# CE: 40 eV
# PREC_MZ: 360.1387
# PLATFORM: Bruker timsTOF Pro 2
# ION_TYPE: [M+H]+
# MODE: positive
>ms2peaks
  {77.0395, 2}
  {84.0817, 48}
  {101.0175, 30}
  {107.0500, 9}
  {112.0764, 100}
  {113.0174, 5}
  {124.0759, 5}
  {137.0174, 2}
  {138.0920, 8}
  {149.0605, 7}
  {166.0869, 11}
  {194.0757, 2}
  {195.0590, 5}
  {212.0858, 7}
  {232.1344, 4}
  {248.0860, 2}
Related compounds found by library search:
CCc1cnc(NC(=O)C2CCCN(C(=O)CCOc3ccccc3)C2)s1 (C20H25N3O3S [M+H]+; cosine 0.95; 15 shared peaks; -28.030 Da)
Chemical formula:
C18H21N3O3S
Top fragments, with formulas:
112.0764 C6H10NO+, 101.0175 C3H5N2S+, 84.0817 C5H10N+
Which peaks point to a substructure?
84.0817 = tetrahydropyridinium (piperidine type)
SMILES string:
O=C(Nc1nccs1)C1CCCN(C(=O)CCOc2ccccc2)C1
Chemical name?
1-(3-phenoxypropanoyl)-N-(1,3-thiazol-2-yl)piperidine-3-carboxamide
